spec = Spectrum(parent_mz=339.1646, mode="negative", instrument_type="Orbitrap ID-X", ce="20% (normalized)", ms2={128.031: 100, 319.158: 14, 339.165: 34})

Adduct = [M-H]-
Candidate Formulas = C9H22F2N10S (+0.3 ppm), C11H28N6O2S2 (+1.1 ppm), C16H22F2N4O2 (+2.3 ppm); 20 CHNOPSFCl formulas within 5 ppm
Formula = C16H22F2N4O2
Fragments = 319.158 C16H20FN4O2-, 128.031 C6H4F2N-
Smiles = CN(C)C(=O)N1CCC(CNC(=O)Nc2c(F)cccc2F)CC1
